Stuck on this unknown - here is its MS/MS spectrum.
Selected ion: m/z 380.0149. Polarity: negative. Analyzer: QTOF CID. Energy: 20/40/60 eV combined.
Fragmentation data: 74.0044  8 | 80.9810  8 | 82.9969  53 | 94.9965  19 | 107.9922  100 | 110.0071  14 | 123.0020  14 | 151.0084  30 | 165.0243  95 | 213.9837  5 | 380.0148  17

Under [M-H]-, neutral M equals 380.0149 + 1.0073 = 381.0222 Da.
We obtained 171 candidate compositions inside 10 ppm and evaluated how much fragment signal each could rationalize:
C8H12ClF4N7S2 +0.4 ppm, 100%
C12H16ClN3O5S2 +0.5 ppm, 100%
C18H8FN3O4S +0.6 ppm, 100%
C15H13Cl2N5OS +1.0 ppm, 100%
C14H7N9OS2 +1.8 ppm, 100%
Although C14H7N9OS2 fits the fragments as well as C15H13Cl2N5OS does, the formula is C15H13Cl2N5OS (+1.0 ppm, RDBE 11).
Proposed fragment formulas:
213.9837 C9H6Cl2NO-, loss of C6H6N4S
151.0084 C5H3N4S-, loss of C10H9Cl2NO
82.9969 C4H3S-, loss of C11H9Cl2N5O
80.9810 C4HS-, loss of C11H11Cl2N5O
Assign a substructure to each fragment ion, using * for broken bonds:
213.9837 *C(=O)NCCc1ccc(Cl)cc1Cl
151.0084 *n1nnc(-c2cccs2)n1
82.9969 *c1cccs1
80.9810 *c1cccs1
ID: O=C(Cn1nnc(-c2cccs2)n1)NCCc1ccc(Cl)cc1Cl  FORMULA: C15H13Cl2N5OS
